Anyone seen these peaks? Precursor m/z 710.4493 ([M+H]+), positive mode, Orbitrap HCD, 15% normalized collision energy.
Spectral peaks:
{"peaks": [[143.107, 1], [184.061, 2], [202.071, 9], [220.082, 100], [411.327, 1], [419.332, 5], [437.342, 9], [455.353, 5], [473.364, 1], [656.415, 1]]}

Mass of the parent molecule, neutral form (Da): 709.4401
Q: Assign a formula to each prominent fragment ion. 455.353 C30H47O3+; 437.342 C30H45O2+; 220.082 C8H14NO6+; 202.071 C8H12NO5+
Elemental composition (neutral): C38H63NO11
DBE: 8
Give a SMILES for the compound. CC(O)(CC(=O)NCC(=O)O)CC(=O)OC1C(O)CC2(C)C3=C(CCC2C1(C)C)C1(C)CCC(C(CO)CCC(O)C(C)(C)O)C1(C)C(O)C3
Identify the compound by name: Fasciculic acid C
Organisms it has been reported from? Hypholoma fasciculare
